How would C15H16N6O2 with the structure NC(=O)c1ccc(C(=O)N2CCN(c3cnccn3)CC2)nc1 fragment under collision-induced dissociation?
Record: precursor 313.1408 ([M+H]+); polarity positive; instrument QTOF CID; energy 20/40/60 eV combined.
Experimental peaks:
313.1413, 999
192.0778, 485
121.0406, 443
78.0350, 148
148.0515, 130
122.0722, 121
270.0994, 112
149.0352, 92
295.1311, 58
139.0510, 58
218.0932, 25
